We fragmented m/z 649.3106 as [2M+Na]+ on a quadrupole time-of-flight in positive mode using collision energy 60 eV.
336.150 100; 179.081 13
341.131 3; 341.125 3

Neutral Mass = 313.1602
Formula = C15H21F2N3O2
Precursor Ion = C30H42F4N6NaO4+
Smiles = CC(C)NC(=O)CCNC(=O)NCCc1ccc(F)cc1F
